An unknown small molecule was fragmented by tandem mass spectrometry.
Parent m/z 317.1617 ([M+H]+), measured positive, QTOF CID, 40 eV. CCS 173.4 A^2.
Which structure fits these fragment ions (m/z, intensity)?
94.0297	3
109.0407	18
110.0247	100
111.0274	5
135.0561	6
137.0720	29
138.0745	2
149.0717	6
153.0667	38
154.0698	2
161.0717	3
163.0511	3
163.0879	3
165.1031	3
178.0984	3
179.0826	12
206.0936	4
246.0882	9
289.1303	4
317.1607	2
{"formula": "C16H20N4O3", "smiles": "c1cc(OCC)nc(N2CCN(C(=O)c3ncoc3C)CC2)c1", "name": "1-(6-ethoxypyridin-2-yl)-4-(5-methyl-1,3-oxazole-4-carbonyl)piperazine"}
